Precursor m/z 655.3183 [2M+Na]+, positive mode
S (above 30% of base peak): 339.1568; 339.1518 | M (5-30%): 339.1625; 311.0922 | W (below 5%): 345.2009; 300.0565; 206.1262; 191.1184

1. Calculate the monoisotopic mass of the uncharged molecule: 316.1648
2. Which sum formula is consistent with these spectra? C15H20N6O2
3. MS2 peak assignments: 191.1184 C11H15N2O+
4. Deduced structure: CCn1cc(C(=O)NC2CCCN(c3ncc[nH]c3=O)C2)cn1
5. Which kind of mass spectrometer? Bruker timsTOF Pro 2
6. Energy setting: 60 eV
7. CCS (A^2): 255.4
